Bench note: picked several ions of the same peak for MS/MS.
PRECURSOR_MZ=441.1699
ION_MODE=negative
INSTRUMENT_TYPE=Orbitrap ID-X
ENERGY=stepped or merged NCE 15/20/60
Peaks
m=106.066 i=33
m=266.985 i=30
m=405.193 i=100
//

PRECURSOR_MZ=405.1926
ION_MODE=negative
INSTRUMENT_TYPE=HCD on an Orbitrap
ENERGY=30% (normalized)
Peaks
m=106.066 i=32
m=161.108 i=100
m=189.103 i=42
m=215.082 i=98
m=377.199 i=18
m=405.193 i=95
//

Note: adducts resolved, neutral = 406.2005 from 441.1699 as [M+Cl]-, 406.1999 from 405.1926 as [M-H]-.
Question: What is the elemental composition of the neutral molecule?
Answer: C23H26N4O3
Question: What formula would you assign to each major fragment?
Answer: from the [M+Cl]- precursor, 405.193 C23H25N4O3-, 106.066 C7H8N-
Question: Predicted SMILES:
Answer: O=C(Nc1ccc(C(=O)N2CCCC2)cc1)C(=O)N1CCN(c2ccccc2)CC1
